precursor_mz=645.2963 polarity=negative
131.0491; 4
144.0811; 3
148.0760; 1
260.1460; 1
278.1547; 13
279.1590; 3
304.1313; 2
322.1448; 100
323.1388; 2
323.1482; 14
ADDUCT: [2M-H]-
FORMULA: C20H21NO3
FRAGMENTS: 322.1448 C20H20NO3-, 278.1547 C19H20NO-, 131.0491 C9H7O-
SMILES: CCC1c2ccccc2CN1C(=O)CCc1ccccc1C(=O)O
INSTRUMENT: Bruker timsTOF Pro 2
COLLISION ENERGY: 40 eV
CCS: 248.3
